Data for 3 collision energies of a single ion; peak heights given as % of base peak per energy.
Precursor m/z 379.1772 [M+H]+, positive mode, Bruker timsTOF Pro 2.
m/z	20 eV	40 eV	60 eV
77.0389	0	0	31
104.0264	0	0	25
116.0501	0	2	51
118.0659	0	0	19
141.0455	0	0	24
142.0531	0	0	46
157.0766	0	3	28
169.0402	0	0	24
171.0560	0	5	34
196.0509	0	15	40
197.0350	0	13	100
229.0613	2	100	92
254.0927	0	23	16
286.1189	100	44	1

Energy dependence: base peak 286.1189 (C15H16N3O3+) at low CE -> 197.0350 (C11H5N2O2+) at high CE.
1. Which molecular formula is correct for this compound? C21H22N4O3
2. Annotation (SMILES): O(C)C(=O)c1cc(C(=O)NC(C)CNc2ccccc2)n(-c2ccccc2)n1
3. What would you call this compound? methyl 1-phenyl-5-{[1-(phenylamino)propan-2-yl]carbamoyl}-1H-pyrazole-3-carboxylate
